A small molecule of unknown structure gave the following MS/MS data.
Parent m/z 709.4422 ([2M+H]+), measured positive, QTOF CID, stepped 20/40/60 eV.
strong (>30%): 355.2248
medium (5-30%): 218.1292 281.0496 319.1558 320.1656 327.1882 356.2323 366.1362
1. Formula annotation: C19H26N6O
2. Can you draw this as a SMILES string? CC1CN(c2ccccn2)CC1C(=O)NCc1nnc(C2CCC2)n1C
